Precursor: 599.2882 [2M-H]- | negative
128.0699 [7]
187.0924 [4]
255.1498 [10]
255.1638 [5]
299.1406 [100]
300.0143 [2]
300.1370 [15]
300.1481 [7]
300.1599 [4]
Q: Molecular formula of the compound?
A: C17H20N2O3
Q: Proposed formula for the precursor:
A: C34H39N4O6-
Q: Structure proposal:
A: CC1(C(=O)O)CCN(C(=O)CCc2ccc3[nH]ccc3c2)C1
Q: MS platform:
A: Bruker timsTOF Pro 2
Q: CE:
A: 40 eV
Q: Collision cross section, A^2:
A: 238.1
